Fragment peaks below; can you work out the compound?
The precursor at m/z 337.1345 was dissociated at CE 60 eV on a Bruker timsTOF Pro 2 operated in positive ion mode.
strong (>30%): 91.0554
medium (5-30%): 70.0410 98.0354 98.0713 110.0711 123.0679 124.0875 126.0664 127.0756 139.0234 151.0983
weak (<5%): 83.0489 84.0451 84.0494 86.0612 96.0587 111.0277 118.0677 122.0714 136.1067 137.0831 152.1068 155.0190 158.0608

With [M+H]+ as the ion type, we get M = 337.1345 - 1.0073 = 336.1272.
Taking C15H20N4O3S from the 62 candidates at 10 ppm (+4.8 ppm error, RDBE 8).
Candidate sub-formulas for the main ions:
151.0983 C7H11N4+, loss of C8H10O3S
124.0875 C6H10N3+, loss of C9H11NO3S
123.0679 C5H7N4+, loss of C10H14O3S
98.0354 C3H4N3O+, loss of C12H17NO2S
91.0554 C7H7+, loss of C8H14N4O3S
Formula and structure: C15H20N4O3S; Cc1ccc(S(=O)(=O)N2CCOC(c3nncn3CC)C2)cc1
